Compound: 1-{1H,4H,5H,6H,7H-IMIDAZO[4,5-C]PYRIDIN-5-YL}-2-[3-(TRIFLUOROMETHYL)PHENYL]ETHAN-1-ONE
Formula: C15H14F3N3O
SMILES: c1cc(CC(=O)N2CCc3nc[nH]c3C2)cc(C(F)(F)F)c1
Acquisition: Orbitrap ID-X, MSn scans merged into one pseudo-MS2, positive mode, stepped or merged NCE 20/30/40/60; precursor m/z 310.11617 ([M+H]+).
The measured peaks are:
<peaks>
[51.02292 9.2]
[53.03857 72.6]
[54.03381 7.9]
[68.04938 29.1]
[70.06500 8.7]
[80.04932 66.0]
[81.04457 14.1]
[82.05240 29.2]
[95.06025 71.2]
[96.06809 9.1]
[97.07585 16.3]
[107.06022 83.6]
[122.07108 100.0]
[124.08671 96.8]
[135.04387 17.0]
[149.07081 26.3]
[290.11013 29.7]
[310.11625 31.7]
</peaks>
